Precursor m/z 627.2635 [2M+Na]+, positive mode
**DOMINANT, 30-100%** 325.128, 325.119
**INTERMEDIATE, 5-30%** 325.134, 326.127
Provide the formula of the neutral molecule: C15H18N4O3. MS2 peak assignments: 325.128 C15H18N4NaO3+. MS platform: Bruker timsTOF Pro 2. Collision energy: 20 eV. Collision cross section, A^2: 242.7.
